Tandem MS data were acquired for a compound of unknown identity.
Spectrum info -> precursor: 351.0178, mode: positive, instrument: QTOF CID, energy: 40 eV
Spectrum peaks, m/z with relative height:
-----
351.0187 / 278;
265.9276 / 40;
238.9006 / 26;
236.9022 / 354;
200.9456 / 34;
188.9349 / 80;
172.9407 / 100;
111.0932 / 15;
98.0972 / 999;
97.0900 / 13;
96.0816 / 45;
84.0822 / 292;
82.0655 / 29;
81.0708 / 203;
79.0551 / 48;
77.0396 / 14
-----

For [M+H]+ the neutral molecule weighs 351.0178 - 1.0073 = 350.0105.
The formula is C12H16BrFN2O2S (+1.5 ppm, RDBE 5).
Fragment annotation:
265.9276 C7H6BrFNO2S+, loss of C5H11N
236.9022 C6H3BrFO2S+, loss of C6H14N2
172.9407 C6H3BrF+, loss of C6H14N2O2S
98.0972 C6H12N+, loss of C6H5BrFNO2S
96.0816 C6H10N+, loss of C6H7BrFNO2S
84.0822 C5H10N+, loss of C7H7BrFNO2S; tetrahydropyridinium (piperidine type)
81.0708 C6H9+, loss of C6H8BrFN2O2S
Each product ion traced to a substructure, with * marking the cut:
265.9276 *CNS(=O)(=O)c1c(F)cccc1Br
236.9022 *S(=O)(=O)c1c(F)cccc1Br
172.9407 *c1c(F)cccc1Br
98.0972 *CC1CCCCN1
The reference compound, O=S(=O)(NCC1CCCCN1)c1c(F)cccc1Br, has the formula C12H16BrFN2O2S.
